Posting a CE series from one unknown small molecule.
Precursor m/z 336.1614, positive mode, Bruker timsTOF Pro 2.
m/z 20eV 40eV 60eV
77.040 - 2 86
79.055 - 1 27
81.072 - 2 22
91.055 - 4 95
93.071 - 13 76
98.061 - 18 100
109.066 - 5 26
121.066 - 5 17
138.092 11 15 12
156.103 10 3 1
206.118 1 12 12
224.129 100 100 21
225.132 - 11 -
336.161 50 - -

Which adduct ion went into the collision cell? [M+H]+
Annotate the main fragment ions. 98.061 C5H8NO+; 81.072 C6H9+
Elemental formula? C18H22FNO4
Please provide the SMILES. O=C(O)C1CC12CCN(C(=O)CCCOc1cccc(F)c1)CC2
